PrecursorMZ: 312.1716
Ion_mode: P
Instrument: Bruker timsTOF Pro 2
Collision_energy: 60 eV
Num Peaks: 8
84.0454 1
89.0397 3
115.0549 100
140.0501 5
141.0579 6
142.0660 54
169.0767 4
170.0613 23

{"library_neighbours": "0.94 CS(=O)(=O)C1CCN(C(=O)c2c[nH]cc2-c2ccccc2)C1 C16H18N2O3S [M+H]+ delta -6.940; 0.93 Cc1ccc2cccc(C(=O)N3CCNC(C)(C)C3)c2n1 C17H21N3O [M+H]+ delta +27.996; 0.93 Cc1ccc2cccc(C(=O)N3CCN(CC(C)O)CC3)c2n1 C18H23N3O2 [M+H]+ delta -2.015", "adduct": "[M+H]+", "formula": "C18H21N3O2", "groups": "amide; lactam; benzene ring; pyridine", "smiles": "c1ccc2ccc(C)nc2c1C(=O)NC1CCN(C(C)C)C1=O"}
